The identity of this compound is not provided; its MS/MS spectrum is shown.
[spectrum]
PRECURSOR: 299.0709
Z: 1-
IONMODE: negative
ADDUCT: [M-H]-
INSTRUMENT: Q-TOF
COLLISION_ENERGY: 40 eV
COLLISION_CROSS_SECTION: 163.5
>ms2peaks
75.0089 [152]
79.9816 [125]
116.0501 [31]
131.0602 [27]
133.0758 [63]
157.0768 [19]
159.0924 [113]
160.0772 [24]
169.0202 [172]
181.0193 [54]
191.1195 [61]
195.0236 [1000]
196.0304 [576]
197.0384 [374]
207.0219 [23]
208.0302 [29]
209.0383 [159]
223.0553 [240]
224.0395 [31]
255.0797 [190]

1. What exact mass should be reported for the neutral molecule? 300.0780
2. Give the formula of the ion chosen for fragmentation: C12H15N2O5S-
3. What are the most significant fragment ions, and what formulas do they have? 223.0553 C10H11N2O2S-; 197.0384 C8H9N2O2S-; 195.0236 C8H7N2O2S-
4. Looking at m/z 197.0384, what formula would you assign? C8H9N2O2S-
5. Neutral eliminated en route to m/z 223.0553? C2H4O3
6. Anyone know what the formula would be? C12H16N2O5S
7. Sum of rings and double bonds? 6
8. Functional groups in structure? carboxylic acid, aniline nitrogen, sulfonamide, benzene ring
9. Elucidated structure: NS(=O)(=O)c1ccc2c(c1)N(CCOCC(=O)O)CC2
10. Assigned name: 2-[2-(6-sulfamoyl-2,3-dihydro-1H-indol-1-yl)ethoxy]acetic acid
